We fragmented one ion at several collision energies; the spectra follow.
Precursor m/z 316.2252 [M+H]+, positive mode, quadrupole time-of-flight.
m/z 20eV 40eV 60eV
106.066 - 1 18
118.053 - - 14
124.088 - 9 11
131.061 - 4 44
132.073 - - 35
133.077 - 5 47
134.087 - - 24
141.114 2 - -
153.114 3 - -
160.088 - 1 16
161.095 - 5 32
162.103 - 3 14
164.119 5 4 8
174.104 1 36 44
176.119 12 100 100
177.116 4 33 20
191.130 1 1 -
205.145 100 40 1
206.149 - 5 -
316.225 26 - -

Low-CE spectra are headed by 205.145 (C11H17N4+); high-CE spectra are headed by 176.119 (C10H14N3+).
{"fragments": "205.145 C11H17N4+; 177.116 C9H13N4+; 176.119 C10H14N3+; 174.104 C10H12N3+; 162.103 C9H12N3+; 161.095 C9H11N3+; 160.088 C9H10N3+; 134.087 C8H10N2+", "formula": "C16H25N7", "smiles": "CCn1c(C)nnc1CN1CCCC1c1ccc(N(C)C)nn1"}
